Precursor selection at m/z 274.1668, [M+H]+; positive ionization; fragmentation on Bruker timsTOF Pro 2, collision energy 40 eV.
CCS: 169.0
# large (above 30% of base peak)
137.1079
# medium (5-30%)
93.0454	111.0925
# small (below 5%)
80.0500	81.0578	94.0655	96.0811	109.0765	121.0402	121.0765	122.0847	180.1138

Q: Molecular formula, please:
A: C14H19N5O
Q: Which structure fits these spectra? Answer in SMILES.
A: Cc1cnc(C(=O)NC(C)c2c(C)nn(C)c2C)cn1
